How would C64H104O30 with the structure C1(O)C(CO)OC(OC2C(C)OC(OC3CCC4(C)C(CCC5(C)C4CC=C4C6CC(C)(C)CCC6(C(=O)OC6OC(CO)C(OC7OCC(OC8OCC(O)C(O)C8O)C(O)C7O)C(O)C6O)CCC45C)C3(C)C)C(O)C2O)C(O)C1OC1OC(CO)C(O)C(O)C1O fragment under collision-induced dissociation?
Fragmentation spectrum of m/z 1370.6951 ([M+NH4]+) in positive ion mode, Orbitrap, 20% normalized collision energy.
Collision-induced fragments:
strong (>30%): 295.1027 [C11H19O9+] 325.1132 [C12H21O10+] 309.1186 [C12H21O9+] 279.1073 [C11H19O8+] 115.0386 [C5H7O3+] 145.0493 [C6H9O4+] 85.0282 [C4H5O2+]
medium (5-30%): 163.0599 [C6H11O5+]
